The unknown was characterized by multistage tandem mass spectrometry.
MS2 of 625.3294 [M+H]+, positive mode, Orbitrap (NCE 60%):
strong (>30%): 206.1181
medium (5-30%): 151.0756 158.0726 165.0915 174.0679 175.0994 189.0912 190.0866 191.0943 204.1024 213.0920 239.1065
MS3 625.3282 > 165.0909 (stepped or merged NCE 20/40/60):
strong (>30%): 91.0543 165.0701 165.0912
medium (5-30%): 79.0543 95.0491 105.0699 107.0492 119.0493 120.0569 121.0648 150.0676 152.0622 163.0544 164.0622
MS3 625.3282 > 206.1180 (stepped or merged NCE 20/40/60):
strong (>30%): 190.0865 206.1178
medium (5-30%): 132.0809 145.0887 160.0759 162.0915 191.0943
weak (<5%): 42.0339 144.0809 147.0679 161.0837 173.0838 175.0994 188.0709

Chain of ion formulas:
C38H45N2O6+ -(C28H32N2O4)-> C10H13O2+
C38H45N2O6+ -(C26H29NO4)-> C12H16NO2+
Q: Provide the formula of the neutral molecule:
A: C38H44N2O6
Q: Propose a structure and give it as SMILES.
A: COc1cc2c(cc1OC)C(Cc1ccc(Oc3cc(CC4c5cc(OC)c(OC)cc5CCN4C)ccc3O)cc1)N(C)CC2
Q: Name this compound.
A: Dauricine
